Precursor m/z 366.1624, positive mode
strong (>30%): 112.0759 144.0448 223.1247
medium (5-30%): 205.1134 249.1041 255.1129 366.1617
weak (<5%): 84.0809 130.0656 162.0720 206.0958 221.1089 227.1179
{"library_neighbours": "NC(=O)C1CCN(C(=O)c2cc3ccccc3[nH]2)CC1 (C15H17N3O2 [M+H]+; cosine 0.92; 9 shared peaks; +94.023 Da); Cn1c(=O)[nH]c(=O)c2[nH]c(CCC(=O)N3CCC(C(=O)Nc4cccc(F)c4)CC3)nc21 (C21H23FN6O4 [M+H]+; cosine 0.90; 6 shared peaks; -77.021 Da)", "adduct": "[M+H]+", "neutral_mass": "365.1540", "formula": "C21H20FN3O2", "precursor_ion": "C21H21FN3O2+", "smiles": "O=C(Nc1ccc(F)cc1)C1CCN(C(=O)c2cc3ccccc3[nH]2)CC1", "instrument": "Bruker timsTOF Pro 2", "collision_energy": "20 eV", "ccs": "189.7"}
